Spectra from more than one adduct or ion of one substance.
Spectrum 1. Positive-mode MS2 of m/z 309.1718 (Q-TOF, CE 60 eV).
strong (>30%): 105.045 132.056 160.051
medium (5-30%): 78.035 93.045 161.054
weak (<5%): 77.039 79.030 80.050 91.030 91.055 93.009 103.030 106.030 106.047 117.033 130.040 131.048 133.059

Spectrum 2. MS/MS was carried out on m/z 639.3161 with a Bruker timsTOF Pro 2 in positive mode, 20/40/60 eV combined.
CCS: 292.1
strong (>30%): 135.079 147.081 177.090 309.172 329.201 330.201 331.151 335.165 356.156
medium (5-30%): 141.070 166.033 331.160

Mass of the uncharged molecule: 308.1645 from 309.1718 as [M+H]+; 308.1634 from 639.3161 as [2M+Na]+.
{"formula": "C18H20N4O", "fragments": "from the [M+H]+ precursor, 160.051 C8H6N3O+; 132.056 C7H6N3+", "smiles": "CCc1ccc(NC(=O)c2cnn3ccc(C)nc23)cc1CC"}
